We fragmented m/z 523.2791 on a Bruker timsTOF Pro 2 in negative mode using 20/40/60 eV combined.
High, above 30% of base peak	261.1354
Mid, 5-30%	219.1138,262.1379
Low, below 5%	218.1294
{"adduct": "[2M-H]-", "neutral_mass": "262.1430", "formula": "C13H18N4O2", "smiles": "CC1(C(=O)N2CCC(c3cc(O)nc(N)n3)C2)CC1"}
